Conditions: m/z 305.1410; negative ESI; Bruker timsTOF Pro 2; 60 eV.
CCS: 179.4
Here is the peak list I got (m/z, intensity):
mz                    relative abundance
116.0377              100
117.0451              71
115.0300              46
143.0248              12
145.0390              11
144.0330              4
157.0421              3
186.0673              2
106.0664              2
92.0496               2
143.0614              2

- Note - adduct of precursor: [M-H]-
- What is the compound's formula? C18H18N4O
- Identify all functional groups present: amide; aniline nitrogen; benzene ring; pyridine; piperazine
- Any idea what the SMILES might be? O=C(c1c[nH]c2ncccc12)N1CCN(c2ccccc2)CC1
- Compound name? 1-phenyl-4-{1H-pyrrolo[2,3-b]pyridine-3-carbonyl}piperazine
